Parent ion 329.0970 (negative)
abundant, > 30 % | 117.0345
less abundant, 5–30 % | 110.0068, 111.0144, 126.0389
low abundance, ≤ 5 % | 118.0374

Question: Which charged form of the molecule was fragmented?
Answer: [M-H]-
Question: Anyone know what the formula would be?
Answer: C17H18N2O3S
Question: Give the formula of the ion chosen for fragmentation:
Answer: C17H17N2O3S-
Question: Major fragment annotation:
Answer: 126.0389 C6H8NS-; 117.0345 C8H5O-; 111.0144 C5H5NS-; 110.0068 C5H4NS-
Question: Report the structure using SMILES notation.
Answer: c12ccccc1oc(C(=O)NCc1nc(C(C)C)cs1)c2CO
Question: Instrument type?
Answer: Bruker timsTOF Pro 2
Question: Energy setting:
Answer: 60 eV
Question: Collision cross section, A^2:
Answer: 186.4
